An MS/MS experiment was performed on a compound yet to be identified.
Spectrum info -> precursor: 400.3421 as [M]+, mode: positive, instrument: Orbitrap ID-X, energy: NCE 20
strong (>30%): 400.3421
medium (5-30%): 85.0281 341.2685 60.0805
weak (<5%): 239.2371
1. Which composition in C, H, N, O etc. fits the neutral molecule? C23H46NO4+
2. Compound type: Fatty acid esters
3. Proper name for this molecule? Palmitoylcarnitine
4. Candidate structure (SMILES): CCCCCCCCCCCCCCCC(=O)OC(CC(=O)O)C[N+](C)(C)C
